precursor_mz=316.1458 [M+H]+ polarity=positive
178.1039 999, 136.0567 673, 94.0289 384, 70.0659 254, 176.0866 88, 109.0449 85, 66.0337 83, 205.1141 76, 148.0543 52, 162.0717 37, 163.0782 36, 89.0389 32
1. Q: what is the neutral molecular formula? C17H18FN3O2
2. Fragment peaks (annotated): 178.1039 C11H13FN+; 136.0567 C8H7FN+; 94.0289 C5H4NO+
3. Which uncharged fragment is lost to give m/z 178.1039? C6H6N2O2
4. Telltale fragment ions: 109.0449 = fluorobenzyl
5. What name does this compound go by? N-[1-(2-fluoro-5-methylphenyl)-2-oxopiperidin-3-yl]-1H-pyrrole-2-carboxamide
6. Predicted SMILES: Cc1ccc(F)c(N2CCCC(NC(=O)c3ccc[nH]3)C2=O)c1
7. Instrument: Bruker timsTOF Pro 2
8. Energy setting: 60 eV
9. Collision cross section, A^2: 173.8
